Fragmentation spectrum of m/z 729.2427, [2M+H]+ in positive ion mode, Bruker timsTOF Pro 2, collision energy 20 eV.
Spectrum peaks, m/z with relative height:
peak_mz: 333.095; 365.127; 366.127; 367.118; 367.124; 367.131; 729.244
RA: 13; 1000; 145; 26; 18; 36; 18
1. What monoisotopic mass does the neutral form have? 364.1190
2. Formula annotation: C18H21ClN2O4
3. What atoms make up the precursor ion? C36H43Cl2N4O8+
